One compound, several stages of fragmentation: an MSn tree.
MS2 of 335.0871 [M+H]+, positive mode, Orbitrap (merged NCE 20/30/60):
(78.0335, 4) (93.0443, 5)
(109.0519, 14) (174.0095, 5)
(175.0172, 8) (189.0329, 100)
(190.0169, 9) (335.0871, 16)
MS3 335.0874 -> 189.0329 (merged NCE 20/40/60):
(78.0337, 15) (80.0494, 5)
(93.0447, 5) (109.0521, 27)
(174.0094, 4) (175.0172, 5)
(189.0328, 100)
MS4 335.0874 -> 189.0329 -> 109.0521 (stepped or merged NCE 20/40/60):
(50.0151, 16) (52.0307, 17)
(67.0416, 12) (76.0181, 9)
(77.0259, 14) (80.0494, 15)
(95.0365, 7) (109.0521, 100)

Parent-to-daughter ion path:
C13H17F2N2O4S+ -(C7H8F2O)-> C6H9N2O3S+ -(H2NO2S)-> C6H7NO+
What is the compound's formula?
C13H16F2N2O4S
Connectivity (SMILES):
COc1ccc(S(=O)(=O)NC(=O)C2CCC(F)(F)CC2)cn1
